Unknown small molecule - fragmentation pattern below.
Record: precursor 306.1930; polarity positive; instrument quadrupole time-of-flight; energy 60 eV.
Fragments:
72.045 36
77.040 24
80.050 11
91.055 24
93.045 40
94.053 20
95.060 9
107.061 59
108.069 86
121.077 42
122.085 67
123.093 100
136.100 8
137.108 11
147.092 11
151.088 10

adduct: [M+H]+
formula: C15H23N5O2
smiles: CCc1cc(C(=O)N2CCN(C(=O)N(C)C)CC2)c(C)nn1
